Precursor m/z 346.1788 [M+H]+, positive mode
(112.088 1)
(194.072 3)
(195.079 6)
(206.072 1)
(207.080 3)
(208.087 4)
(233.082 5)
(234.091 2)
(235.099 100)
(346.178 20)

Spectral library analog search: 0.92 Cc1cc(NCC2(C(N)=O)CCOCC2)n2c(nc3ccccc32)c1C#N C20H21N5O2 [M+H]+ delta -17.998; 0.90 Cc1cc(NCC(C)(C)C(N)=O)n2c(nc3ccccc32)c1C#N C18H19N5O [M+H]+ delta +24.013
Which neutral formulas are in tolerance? C16H20FN7O (+0.5 ppm), C17H28ClNO4 (+2.4 ppm), C14H30F2NO2PS (+3.6 ppm), C19H19N7 (+3.9 ppm), C18H26F3NS (-6.6 ppm); 47 CHNOPSFCl formulas within 10 ppm
Neutral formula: C19H19N7
Structural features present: nitrile, benzene ring, pyridine, imidazole
Connectivity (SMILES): C(Cc1nncn1CC)Nc1cc(C)c(C#N)c2nc3ccccc3n12
MS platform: Bruker timsTOF Pro 2
Collision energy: 20/40/60 eV combined
CCS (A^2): 186.6
